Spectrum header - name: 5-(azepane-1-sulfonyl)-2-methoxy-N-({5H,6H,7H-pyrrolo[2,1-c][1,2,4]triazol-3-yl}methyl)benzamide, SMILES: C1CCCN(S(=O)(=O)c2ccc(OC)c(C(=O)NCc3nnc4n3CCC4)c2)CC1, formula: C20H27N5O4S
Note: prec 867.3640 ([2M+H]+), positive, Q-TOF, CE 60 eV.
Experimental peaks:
mz,intensity,formula
122.0720,3,C6H8N3+
199.0073,2,
296.0952,20,C14H18NO4S+
434.1857,100,C20H28N5O4S+
CCS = 283.1
